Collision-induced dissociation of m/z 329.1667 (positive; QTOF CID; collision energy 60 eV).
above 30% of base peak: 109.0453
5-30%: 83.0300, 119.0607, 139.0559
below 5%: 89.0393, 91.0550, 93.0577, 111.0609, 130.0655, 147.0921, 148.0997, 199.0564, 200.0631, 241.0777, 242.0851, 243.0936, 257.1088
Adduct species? [M+H]+. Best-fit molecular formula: C19H21FN2O2. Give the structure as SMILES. c1(OC)ccc(F)cc1CN1CCCN(C(C)=O)c2ccccc21. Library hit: 1-{5-[(5-fluoro-2-methoxyphenyl)methyl]-2,3,4,5-tetrahydro-1H-1,5-benzodiazepin-1-yl}ethan-1-one.
